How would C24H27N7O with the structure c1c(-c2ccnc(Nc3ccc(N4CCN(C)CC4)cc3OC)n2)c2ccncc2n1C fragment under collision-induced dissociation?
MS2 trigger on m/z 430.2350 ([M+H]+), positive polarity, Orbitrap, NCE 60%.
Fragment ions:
strong (>30%): 58.0650 70.0650 71.0728 72.0805 300.1254 327.1367 339.1365 341.1519 345.1470
medium (5-30%): 42.0337 56.0494 184.0882 191.1184 313.1311 329.1519 398.2099
